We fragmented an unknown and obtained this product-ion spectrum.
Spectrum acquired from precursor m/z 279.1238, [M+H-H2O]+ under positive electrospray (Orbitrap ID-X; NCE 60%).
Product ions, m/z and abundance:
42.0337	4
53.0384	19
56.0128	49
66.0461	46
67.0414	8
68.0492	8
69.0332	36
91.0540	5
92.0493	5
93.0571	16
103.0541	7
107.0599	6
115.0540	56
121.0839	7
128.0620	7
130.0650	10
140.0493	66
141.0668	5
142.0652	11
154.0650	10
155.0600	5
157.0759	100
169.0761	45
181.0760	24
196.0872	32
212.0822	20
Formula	C16H16N4O2
Smiles	OC(c1ccccc1)c1cnn(Cc2noc(C3CC3)n2)c1
